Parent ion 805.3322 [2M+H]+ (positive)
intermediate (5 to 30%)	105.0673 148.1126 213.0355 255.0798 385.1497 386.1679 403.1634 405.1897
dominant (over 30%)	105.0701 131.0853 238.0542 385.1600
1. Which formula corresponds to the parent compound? C21H26N2O4S
2. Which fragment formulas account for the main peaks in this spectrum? 255.0798 C11H15N2O3S+; 238.0542 C11H12NO3S+; 148.1126 C10H14N+; 131.0853 C10H11+; 105.0701 C8H9+
3. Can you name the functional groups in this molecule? amide, alcohol, sulfonamide, benzene ring
4. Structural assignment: Cc1ccccc1CC(CO)NC(=O)c1cccc(S(=O)(=O)NCC2CC2)c1
5. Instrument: Bruker timsTOF Pro 2
6. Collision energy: 60 eV
7. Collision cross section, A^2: 277.1
